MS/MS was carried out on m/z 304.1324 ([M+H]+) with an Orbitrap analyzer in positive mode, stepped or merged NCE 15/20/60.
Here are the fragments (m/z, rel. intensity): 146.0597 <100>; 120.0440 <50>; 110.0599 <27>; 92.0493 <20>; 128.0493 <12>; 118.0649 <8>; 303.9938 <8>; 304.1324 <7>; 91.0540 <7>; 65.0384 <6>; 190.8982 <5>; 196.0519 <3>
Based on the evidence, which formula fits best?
C20H17NO2
Translate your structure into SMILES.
COc1ccc2ccccc2c1C=Nc1cccc(C(C)=O)c1
